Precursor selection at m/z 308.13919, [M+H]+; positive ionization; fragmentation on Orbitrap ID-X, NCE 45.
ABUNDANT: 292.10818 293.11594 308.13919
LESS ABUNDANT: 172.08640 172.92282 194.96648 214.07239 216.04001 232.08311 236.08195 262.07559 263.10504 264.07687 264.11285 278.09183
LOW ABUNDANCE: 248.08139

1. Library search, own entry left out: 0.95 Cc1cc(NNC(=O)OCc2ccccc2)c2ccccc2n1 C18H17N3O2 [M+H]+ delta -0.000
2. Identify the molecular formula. C18H17N3O2
3. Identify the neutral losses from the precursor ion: CH3 (a methyl radical) to 293.11594
4. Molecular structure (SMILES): COc1ccc(C2=Nc3ccccc3N3CCN=C23)cc1OC
